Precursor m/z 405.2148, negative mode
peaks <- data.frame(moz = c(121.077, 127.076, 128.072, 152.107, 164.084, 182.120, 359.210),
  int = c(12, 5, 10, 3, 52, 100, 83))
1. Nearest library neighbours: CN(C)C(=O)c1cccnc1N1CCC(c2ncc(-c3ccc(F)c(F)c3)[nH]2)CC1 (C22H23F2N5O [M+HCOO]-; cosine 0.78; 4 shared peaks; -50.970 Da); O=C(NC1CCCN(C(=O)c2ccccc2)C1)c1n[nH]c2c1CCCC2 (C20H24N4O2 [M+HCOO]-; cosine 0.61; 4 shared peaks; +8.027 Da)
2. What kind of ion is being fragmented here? [M+HCOO]-
3. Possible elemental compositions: C11H30ClFN8O2 (+0.5 ppm), C19H28N4O3 (+1.3 ppm), C12H25FN10O2 (+5.5 ppm), C15H24N10O (+8.7 ppm); 29 CHNOPSFCl formulas within 10 ppm
4. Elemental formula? C19H28N4O3
5. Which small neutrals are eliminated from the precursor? CH2O2 (formic acid from the adduct) to 359.210
6. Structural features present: amide; pyrrolidine; pyrazole
7. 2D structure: CC1C(NC(=O)C2CCOCC2)CCN1C(=O)c1cc(C2CC2)nn1C
8. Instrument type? Bruker timsTOF Pro 2
9. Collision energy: 40 eV
10. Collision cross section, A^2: 203.9
